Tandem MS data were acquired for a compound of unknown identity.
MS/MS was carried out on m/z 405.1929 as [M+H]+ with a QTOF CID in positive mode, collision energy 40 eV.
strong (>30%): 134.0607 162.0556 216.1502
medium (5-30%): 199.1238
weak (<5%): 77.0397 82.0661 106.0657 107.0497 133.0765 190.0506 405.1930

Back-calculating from [M+H]+, 405.1929 - 1.0073 yields a neutral mass of 404.1856 Da.
Candidates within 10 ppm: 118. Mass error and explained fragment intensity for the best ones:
C16H24N10OS +0.2 ppm, 100%
C20H25FN4O4 -0.9 ppm, 100%
C23H24N4O3 +1.9 ppm, 100%
C21H29N2O4P -2.2 ppm, 100%
C22H29ClN2O3 -2.6 ppm, 100%
Coverage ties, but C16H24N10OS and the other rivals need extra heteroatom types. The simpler C23H24N4O3 is right (+1.9 ppm; RDBE 14).
Candidate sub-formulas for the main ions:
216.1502 C13H18N3+, loss of C10H7NO3
199.1238 C13H15N2+, loss of C10H10N2O3
190.0506 C10H8NO3+, loss of C13H17N3
162.0556 C9H8NO2+, loss of C14H17N3O
134.0607 C8H8NO+, loss of C15H17N3O2
Candidate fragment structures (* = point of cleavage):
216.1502 *N1CCC(Cc2nc3ccccc3[nH]2)CC1
199.1238 *CCC(CC*)Cc1nc2ccccc2[nH]1
190.0506 *C(=O)CN1C(=O)COc2ccccc21
162.0556 *CN1C(=O)COc2ccccc21
Result: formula C23H24N4O3, SMILES O=C(CN1C(=O)COc2ccccc21)N1CCC(Cc2nc3ccccc3[nH]2)CC1
